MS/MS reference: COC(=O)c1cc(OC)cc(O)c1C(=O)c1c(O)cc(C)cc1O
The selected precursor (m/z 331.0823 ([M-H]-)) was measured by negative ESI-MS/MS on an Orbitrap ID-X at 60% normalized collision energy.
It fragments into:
- tall (above 30% of base peak): 105.0345 [C7H5O-] / 123.0452 [C7H7O2-] / 166.0271 [C8H6O4-]
- medium (5-30%): 41.0031 [C2HO-] / 79.0552 [C6H7-] / 81.0345 [C5H5O-] / 122.0374 [C7H6O2-] / 123.0088 / 138.0323 [C7H6O3-] / 149.0244 [C8H5O3-] / 176.0114 [C9H4O4-] / 181.0505 [C9H9O4-] / 212.0475 [C13H8O3-] / 228.0423 [C13H8O4-] / 240.0421 [C14H8O4-] / 267.0290 [C15H7O5-]
- short (below 5%): 65.0032 / 202.9984 / 256.0370 [C14H8O5-] / 284.0313 [C15H8O6-]
